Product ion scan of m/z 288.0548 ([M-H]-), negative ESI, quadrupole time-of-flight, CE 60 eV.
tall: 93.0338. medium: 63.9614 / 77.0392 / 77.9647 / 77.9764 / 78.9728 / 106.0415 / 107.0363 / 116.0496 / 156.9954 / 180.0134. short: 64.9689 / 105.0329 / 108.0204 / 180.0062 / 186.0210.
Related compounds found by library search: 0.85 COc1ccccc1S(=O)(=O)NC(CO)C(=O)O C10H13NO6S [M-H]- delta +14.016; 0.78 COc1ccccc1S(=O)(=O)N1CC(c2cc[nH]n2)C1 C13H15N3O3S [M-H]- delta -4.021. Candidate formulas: C11H15NO6S (+0.2 ppm), C10H13FN3O4P (-2.4 ppm), C11H16Cl2F3N (+3.1 ppm), C12H8F5N3 (-6.1 ppm), C8H17Cl2N3O4 (+8.5 ppm); 44 CHNOPSFCl formulas within 10 ppm. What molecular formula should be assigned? C11H15NO6S. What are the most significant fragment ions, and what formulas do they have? 156.9954 C6H5O3S-; 106.0415 C7H6O-; 93.0338 C6H5O-; 77.9647 NO2S-; 77.0392 C6H5-. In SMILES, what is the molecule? OC(=O)C(COC)NS(=O)(=O)c1ccccc1OC. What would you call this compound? 3-methoxy-2-(2-methoxybenzenesulfonamido)propanoic acid.
